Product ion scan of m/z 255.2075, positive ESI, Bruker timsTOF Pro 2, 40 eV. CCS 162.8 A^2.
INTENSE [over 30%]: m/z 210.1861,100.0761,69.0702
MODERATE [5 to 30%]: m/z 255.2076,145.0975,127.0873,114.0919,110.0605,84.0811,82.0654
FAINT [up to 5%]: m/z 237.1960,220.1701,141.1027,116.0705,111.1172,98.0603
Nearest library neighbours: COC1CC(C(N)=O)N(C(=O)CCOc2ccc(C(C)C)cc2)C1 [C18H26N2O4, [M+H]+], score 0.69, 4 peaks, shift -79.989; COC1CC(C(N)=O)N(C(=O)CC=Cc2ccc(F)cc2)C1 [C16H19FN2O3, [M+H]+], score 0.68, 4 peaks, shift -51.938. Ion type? [M+H]+. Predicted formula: C14H26N2O2. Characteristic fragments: 84.0811 = tetrahydropyridinium (piperidine type). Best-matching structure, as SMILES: NC(=O)C1(O)CCCN(CC2CCCCCC2)C1.
